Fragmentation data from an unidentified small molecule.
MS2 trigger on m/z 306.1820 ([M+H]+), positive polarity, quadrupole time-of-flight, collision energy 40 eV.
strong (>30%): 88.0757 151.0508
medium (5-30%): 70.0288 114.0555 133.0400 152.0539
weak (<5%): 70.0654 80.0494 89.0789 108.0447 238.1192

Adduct [M+H]+ -> M = 306.1820 - 1.0073 = 305.1747 Da
Neutral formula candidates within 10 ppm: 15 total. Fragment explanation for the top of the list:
C9H23N9OS +0.3 ppm, 88%
C16H23N3O3 +2.6 ppm, 94%
C11H24ClN7O +5.4 ppm, 81%
Selected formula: C16H23N3O3 (error +2.6 ppm, RDBE 7).
The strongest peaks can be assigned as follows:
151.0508 C7H7N2O2+, loss of C9H17NO
133.0400 C7H5N2O+, loss of C9H19NO2
114.0555 C5H8NO2+, loss of C11H16N2O
88.0757 C4H10NO+, loss of C12H14N2O2
70.0288 C3H4NO+, loss of C13H20N2O2
For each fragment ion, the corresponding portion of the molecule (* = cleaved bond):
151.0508 *Oc1cc(CNC(*)=O)ccn1
133.0400 *C(=O)NCc1ccnc(*)c1
114.0555 *C(=O)N1CCOCC1
88.0757 *N1CCOCC1
The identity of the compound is O=C(NCc1ccnc(OC2CCCC2)c1)N1CCOCC1, formula C16H23N3O3.
